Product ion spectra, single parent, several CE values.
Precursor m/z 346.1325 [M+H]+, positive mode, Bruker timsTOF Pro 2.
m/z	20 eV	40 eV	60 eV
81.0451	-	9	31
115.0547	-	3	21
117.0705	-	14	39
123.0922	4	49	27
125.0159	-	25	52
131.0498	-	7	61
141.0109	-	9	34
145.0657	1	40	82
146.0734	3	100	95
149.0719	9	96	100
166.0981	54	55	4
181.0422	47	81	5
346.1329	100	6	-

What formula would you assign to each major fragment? 181.0422 C10H10ClO+; 166.0981 C8H12N3O+; 145.0657 C10H9O+; 141.0109 C7H6ClO+; 131.0498 C9H7O+; 125.0159 C7H6Cl+; 123.0922 C7H11N2+; 117.0705 C9H9+
Give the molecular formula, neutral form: C18H20ClN3O2
In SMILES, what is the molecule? O=C(NC1CCCOc2c(Cl)cccc21)c1cnn2c1CCCC2
